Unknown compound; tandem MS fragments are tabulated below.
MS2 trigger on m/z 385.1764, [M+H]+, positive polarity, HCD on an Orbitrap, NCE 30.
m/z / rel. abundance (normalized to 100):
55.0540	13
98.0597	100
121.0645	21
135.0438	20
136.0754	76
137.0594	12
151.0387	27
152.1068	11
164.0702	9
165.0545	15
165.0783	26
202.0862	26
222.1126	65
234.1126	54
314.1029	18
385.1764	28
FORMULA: C21H24N2O5
SMILES: c1(OC)ccc(NC(=O)COc2ccc(C(=O)N3CCCC3)cc2OC)cc1
